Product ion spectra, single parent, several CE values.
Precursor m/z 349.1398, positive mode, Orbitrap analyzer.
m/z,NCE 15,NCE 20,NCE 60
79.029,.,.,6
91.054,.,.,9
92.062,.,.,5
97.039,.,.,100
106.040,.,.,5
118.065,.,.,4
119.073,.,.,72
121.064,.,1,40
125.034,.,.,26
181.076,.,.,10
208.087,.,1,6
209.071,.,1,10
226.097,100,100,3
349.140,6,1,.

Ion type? [M+H]+
Neutral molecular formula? C18H16N6O2
Structure, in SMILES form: O=C(NCc1cccc(CNC(=O)c2cnccn2)c1)c1cnccn1
